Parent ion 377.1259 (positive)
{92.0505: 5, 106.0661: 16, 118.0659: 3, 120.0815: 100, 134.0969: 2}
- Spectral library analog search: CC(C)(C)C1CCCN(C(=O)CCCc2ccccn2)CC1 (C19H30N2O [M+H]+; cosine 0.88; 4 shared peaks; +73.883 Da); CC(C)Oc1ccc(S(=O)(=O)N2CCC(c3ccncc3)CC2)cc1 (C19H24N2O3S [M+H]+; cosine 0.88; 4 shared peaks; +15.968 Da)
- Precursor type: [M+H]+
- Formula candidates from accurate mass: C16H23F2N2O2PS (+0.1 ppm), C9H18F6N4O5 (+1.3 ppm), C15H19F3N4O2S (+1.4 ppm), C14H27Cl2FN2O2S (+8.5 ppm); 131 CHNOPSFCl formulas within 10 ppm
- What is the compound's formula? C15H19F3N4O2S
- How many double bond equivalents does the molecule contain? 7
- Translate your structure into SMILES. CC(C)C(CNS(=O)(=O)c1cnn(CC(F)(F)F)c1)c1cccnc1
- Compound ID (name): N-[3-methyl-2-(pyridin-3-yl)butyl]-1-(2,2,2-trifluoroethyl)-1H-pyrazole-4-sulfonamide
- Instrument: Bruker timsTOF Pro 2
- Collision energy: 60 eV
- CCS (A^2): 185.9
